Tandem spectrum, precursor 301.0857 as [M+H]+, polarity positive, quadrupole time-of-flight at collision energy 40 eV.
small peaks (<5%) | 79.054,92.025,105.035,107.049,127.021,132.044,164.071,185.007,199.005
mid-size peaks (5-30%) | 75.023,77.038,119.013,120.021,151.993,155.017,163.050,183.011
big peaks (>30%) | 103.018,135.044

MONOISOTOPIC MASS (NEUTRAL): 300.0780. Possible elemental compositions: C12H16N2O5S (+1.4 ppm), C13H12N6OS (-3.0 ppm), C15H12F4O2 (+3.6 ppm); 59 CHNOPSFCl formulas within 10 ppm. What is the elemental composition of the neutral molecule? C12H16N2O5S. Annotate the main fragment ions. 183.011 C8H7O3S+, 135.044 C8H7O2+, 120.021 C7H4O2+, 103.018 C7H3O+, 75.023 C6H3+. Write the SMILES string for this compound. CCNC(=O)CNS(=O)(=O)c1ccc(C(=O)OC)cc1.
